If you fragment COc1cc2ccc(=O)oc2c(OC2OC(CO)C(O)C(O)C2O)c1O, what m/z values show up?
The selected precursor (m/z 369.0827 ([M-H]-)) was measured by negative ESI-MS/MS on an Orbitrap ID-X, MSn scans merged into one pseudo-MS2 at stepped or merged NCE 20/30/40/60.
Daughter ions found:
108.022[28%] | 163.004[11%] | 164.012[11%] | 190.998[28%] | 192.006[100%]
206.022[11%] | 207.029[93%] | 369.081[53%]
